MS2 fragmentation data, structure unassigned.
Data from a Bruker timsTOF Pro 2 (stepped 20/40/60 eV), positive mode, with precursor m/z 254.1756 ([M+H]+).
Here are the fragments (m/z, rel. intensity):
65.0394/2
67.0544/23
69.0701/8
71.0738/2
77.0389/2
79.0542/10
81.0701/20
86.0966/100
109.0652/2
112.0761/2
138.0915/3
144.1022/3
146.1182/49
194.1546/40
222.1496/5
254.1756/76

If [M+H]+ is correct, the neutral compound is 254.1756 - 1.0073 = 253.1683 Da.
8 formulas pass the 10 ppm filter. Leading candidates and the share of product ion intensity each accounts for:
C14H23NO3 +2.1 ppm, 98%
C8H24N5O2P +6.2 ppm, 76%
C12H20FN5 -7.7 ppm, 60%
C7H20FN7O2 +8.2 ppm, 74%
C14H23NO3 (+2.1 ppm, RDBE 4) gives the best fit to the product ions.
Candidate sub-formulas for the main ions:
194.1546 C12H20NO+, loss of C2H4O2
146.1182 C7H16NO2+, loss of C7H8O
86.0966 C5H12N+, loss of C9H12O3
81.0701 C6H9+, loss of C8H15NO3
79.0542 C6H7+, loss of C8H17NO3
69.0701 C5H9+, loss of C9H15NO3
67.0544 C5H7+, loss of C9H17NO3
Portions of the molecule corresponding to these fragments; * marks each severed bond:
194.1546 *C(NC(=O)CC1C=CCC1)C(C)(C)C
146.1182 *NC(C(=O)OC)C(C)(C)C
86.0966 *NC(*)C(C)(C)C
81.0701 *CC1C=CCC1
Here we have methyl 2-[2-(cyclopent-2-en-1-yl)acetamido]-3,3-dimethylbutanoate, C14H23NO3, whose SMILES is COC(=O)C(NC(=O)CC1C=CCC1)C(C)(C)C.
